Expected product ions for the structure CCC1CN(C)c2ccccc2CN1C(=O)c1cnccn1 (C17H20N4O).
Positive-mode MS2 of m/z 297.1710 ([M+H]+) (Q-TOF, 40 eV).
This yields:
79.0293 = 29
106.0407 = 66
118.0659 = 14
120.0814 = 18
134.0973 = 100
144.0815 = 36
145.0890 = 41
146.0946 = 24
158.0971 = 26
159.1045 = 21
174.1285 = 21
178.0980 = 16
CCS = 171.5
